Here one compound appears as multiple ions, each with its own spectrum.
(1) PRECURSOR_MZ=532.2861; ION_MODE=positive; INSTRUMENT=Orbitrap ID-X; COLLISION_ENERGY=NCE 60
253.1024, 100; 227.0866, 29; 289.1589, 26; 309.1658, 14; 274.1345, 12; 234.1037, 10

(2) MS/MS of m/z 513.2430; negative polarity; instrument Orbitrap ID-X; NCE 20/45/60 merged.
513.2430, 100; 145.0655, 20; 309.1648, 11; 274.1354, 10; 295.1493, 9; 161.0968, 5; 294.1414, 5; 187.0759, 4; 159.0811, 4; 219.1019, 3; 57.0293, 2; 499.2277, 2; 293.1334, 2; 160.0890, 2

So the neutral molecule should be 514.2523 from 532.2861 as [M+NH4]+; 514.2503 from 513.2430 as [M-H]-.
Formula: C33H35FO4
Fragments: from the [M-H]- precursor, 309.1648 C24H21-; 274.1354 C20H18O-; 187.0759 C12H11O2-; 161.0968 C11H13O-; 145.0655 C10H9O-
Smiles: c1cc(OC)cc(-c2ccc(COc3cccc(C(CC(=O)O)C4CC4)c3)cc2C2=CCCC2(C)C)c1F
